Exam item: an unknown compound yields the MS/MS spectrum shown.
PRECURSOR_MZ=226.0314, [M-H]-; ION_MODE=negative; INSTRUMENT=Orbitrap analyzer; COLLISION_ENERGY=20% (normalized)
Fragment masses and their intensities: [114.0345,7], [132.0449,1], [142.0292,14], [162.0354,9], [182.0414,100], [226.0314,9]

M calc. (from [M-H]-): 226.0314 + 1.0073 = 227.0387 Da
Formula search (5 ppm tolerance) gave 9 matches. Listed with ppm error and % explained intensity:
C5H8ClF2N5O +0.6 ppm, 24%
C13H6FNO2 +1.8 ppm, 23%
C10H7F2NO3 -3.2 ppm, 100%
C5H8ClF2N5O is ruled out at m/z 182.0414, a fragment that C10H7F2NO3 explains as C9H6F2NO-.
The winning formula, C10H7F2NO3, shows a -3.2 ppm deviation and RDBE 7.
MS2 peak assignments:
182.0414 C9H6F2NO-, loss of carbon dioxide (CO2)
162.0354 C9H5FNO-, loss of CHFO2
142.0292 C9H4NO-, loss of CH2F2O2
114.0345 C8H4N-, loss of C2H2F2O3
These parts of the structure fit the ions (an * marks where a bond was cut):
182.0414 *c1cc2c(OC(F)F)cccc2[nH]1
142.0292 *C(=O)c1cc2c(*)cccc2[nH]1
114.0345 *c1cc2c(*)cccc2[nH]1
The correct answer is 4-(difluoromethoxy)-1H-indole-2-carboxylic Acid, C10H7F2NO3, SMILES O=C(O)c1cc2c(OC(F)F)cccc2[nH]1.
